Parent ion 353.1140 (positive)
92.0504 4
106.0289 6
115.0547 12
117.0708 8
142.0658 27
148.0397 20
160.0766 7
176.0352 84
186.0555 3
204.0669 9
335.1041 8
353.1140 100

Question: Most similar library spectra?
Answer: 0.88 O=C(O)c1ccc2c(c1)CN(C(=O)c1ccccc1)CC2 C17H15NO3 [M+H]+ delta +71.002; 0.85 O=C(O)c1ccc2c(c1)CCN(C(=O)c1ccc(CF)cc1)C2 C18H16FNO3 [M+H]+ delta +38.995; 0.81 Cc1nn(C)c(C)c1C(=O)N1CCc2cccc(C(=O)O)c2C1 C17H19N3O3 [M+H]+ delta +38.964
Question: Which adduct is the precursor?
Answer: [M+H]+
Question: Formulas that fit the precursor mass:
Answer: C19H16N2O5 (+2.3 ppm), C10H21N6O4PS (-4.4 ppm), C14H22ClF5S (+4.6 ppm), C9H22FN2O9P (+5.8 ppm), C14H14F2N6O3 (-8.0 ppm); 106 CHNOPSFCl formulas within 10 ppm
Question: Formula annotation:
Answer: C19H16N2O5
Question: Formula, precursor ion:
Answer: C19H17N2O5+
Question: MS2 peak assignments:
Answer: 176.0352 C9H6NO3+; 148.0397 C8H6NO2+; 142.0658 C10H8N+
Question: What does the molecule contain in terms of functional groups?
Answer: carboxylic acid, amide, lactam, benzene ring
Question: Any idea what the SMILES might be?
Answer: N1C(=O)COc2ccc(C(=O)N3CCc4ccc(C(=O)O)cc4C3)cc21
Question: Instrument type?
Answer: Bruker timsTOF Pro 2
Question: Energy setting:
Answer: stepped 20/40/60 eV
Question: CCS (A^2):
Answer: 186.9
